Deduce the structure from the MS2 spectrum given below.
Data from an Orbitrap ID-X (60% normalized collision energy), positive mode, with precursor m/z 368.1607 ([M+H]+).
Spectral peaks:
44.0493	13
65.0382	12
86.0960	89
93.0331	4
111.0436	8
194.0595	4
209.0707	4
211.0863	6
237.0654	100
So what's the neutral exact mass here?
367.1532
Proposed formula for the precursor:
C20H22N3O4+
Identify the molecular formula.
C20H21N3O4
Anyone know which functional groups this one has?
carboxylic acid; urea; benzene ring
Give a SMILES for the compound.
CC(C)CC(NC(=O)Nc1cccc(-c2nc3ccccc3o2)c1)C(=O)O
